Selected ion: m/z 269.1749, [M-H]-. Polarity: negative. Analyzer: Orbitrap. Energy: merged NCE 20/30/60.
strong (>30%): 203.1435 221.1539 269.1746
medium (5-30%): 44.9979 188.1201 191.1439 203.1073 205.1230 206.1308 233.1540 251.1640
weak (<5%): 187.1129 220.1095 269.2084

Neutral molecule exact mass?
270.1831
Major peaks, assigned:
233.1540 C15H21O2-; 221.1539 C14H21O2-; 203.1435 C14H19O-
Proposed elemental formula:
C15H26O4
Which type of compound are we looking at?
Organooxygen compounds / Alcohols and polyols
What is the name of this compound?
12-Hydroxy-6-epi-albrassitriol
Predicted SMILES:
CC1(C)CCCC2(C)C1C(O)C=C(CO)C2(O)CO
